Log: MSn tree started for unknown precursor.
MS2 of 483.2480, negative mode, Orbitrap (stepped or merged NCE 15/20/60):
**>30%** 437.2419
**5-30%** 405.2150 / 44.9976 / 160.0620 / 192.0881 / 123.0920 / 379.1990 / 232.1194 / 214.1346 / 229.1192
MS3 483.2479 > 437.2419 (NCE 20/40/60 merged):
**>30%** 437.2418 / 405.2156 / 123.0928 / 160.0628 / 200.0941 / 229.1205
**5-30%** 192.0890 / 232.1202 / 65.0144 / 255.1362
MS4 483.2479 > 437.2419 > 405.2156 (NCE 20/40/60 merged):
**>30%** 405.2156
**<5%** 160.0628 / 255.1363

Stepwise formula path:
C23H31N8O4- -(CH2O2)-> C22H29N8O2- -(CH4O)-> C21H25N8O-
1. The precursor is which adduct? [M+HCOO]-
2. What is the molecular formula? C22H30N8O2
3. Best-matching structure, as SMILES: COCCn1cnc2c(N3CC4CN(C(=O)c5cc(C(C)(C)C)[nH]n5)CC4C3)ncnc21
